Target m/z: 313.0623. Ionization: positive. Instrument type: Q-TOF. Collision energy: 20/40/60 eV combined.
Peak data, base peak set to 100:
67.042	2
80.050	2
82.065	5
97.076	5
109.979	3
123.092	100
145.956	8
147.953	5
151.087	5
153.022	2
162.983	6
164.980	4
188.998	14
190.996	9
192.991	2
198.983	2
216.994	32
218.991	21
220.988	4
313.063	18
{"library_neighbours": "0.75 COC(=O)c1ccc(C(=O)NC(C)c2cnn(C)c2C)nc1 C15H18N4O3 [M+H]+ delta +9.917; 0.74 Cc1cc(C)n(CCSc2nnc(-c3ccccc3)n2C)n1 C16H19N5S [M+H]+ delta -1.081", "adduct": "[M+H]+", "formula": "C13H14Cl2N4O", "fragments": "216.994 C8H7Cl2N2O+; 188.998 C7H7Cl2N2+; 123.092 C7H11N2+", "rdbe": "8", "smiles": "Cc1cc(C)n(C(C)C(=O)Nc2cc(Cl)c(Cl)cn2)n1", "name": "N-(4,5-dichloropyridin-2-yl)-2-(3,5-dimethyl-1H-pyrazol-1-yl)propanamide"}
